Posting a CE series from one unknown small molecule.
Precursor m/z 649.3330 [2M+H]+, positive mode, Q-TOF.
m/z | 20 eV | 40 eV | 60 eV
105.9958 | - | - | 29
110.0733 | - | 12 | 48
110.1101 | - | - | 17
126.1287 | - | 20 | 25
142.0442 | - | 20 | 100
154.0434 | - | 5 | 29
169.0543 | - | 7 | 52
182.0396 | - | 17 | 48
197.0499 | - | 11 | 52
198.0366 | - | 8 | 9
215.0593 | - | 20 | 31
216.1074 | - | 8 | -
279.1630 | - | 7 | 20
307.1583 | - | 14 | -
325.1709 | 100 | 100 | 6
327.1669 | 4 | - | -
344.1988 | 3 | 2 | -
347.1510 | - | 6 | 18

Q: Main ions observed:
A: 307.1583 C15H23N4OS+, 215.0593 C7H11N4O2S+, 197.0499 C7H9N4OS+, 182.0396 C7H8N3OS+, 169.0543 C6H9N4S+, 154.0434 C6H8N3S+, 142.0442 C5H8N3S+, 126.1287 C8H16N+
Q: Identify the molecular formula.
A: C15H24N4O2S
Q: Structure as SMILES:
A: CC1CCCC(NC(=O)C[S+]([O-])c2n[nH]c(C3CC3)n2)C1C
